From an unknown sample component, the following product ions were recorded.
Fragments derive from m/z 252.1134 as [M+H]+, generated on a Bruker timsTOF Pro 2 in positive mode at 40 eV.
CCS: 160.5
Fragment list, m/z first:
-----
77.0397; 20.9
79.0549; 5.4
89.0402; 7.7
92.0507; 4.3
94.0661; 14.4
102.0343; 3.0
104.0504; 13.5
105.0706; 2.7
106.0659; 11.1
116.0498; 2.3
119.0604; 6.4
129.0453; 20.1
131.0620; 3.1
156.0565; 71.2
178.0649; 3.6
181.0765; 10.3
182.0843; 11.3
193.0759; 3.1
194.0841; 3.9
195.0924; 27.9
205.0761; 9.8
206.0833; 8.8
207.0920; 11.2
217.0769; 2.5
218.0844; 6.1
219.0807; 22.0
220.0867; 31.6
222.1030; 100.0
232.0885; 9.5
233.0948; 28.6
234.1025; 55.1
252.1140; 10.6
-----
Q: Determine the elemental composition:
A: C15H13N3O
Q: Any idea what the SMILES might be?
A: OCc1cccc(Nc2ncnc3ccccc23)c1
